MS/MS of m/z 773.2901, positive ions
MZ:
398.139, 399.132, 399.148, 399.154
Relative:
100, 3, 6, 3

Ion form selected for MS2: [2M+Na]+. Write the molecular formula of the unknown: C18H19F2N5O2. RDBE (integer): 11. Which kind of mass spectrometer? Bruker timsTOF Pro 2. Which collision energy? 20 eV. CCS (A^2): 250.9.
